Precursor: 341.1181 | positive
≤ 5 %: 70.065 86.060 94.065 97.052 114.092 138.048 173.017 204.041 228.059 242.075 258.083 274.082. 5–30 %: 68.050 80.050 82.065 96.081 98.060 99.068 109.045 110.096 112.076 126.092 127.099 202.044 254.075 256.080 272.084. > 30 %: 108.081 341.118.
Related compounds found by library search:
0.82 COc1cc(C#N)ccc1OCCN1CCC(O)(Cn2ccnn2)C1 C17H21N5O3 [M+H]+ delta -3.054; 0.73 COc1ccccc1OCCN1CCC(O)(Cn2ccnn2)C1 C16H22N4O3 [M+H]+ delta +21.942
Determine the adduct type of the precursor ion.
[M+H]+
State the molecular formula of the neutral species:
C15H18ClFN4O2
Functional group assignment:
alcohol, tertiary amine, benzene ring, pyrrolidine, aryl fluoride, aryl chloride
Deduced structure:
OC1(Cn2ccnn2)CCN(CCOc2ccc(F)cc2Cl)C1
Instrument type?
Bruker timsTOF Pro 2
CE:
20/40/60 eV combined
CCS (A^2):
173.8
